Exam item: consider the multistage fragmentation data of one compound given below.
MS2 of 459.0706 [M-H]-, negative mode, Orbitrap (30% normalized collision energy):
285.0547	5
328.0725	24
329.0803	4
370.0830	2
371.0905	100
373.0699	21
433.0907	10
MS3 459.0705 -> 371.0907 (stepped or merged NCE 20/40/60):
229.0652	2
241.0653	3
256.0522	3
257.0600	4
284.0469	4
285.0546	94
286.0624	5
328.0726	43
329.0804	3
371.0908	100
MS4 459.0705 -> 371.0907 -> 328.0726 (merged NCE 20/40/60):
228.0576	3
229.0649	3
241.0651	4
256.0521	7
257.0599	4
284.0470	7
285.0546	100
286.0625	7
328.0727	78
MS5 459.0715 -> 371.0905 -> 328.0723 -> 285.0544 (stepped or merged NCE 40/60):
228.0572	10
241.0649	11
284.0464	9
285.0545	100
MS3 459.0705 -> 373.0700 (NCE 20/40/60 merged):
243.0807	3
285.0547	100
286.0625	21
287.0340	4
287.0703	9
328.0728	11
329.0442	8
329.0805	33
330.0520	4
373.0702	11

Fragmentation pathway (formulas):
C25H15O9- -(C2O4)-> C23H15O5- -(C2H3O)-> C21H12O4- -(C2H3O)-> C19H9O3-
C25H15O9- -(C3H2O3)-> C22H13O6-
Formula: C25H16O9
Class: Organoheterocyclic compounds > Benzopyrans > 1-benzopyrans
Smiles: CC(=O)Oc1ccc2c(c1)Oc1cc(OC(C)=O)ccc1C21OC(=O)c2cc(C(=O)O)ccc21
Name: 5-Carboxyfluorescein diacetate
